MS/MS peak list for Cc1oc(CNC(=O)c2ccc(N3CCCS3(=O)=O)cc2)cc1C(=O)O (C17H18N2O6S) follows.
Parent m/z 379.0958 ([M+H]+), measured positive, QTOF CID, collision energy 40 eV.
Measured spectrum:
**ABUNDANT (> 30 %)** 121.029	139.039	224.038
**LESS ABUNDANT (5–30 %)** 132.045	241.065
**LOW ABUNDANCE (≤ 5 %)** 79.019	106.066
CCS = 197.8
